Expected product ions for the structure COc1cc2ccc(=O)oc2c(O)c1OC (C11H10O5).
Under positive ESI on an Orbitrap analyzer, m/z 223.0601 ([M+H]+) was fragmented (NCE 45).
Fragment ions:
78.046, 14; 79.054, 5; 105.034, 5; 106.041, 10; 107.049, 46; 133.028, 4 C8H5O2+; 134.036, 27 C8H6O2+; 135.044, 13 C8H7O2+; 152.047, 3; 162.031, 100 C9H6O3+; 163.039, 8 C9H7O3+; 178.026, 9 C9H6O4+; 179.034, 20 C9H7O4+; 180.042, 6 C9H8O4+; 190.026, 48 C10H6O4+; 193.013, 5 C9H5O5+; 207.029, 30 C10H7O5+; 208.037, 13 C10H8O5+; 223.060, 8 C11H11O5+.
